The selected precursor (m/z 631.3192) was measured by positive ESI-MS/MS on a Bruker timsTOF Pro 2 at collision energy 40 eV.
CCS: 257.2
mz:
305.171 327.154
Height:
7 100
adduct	[2M+Na]+
formula	C14H20N6O2
precursor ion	C28H40N12NaO4+
rdbe	8
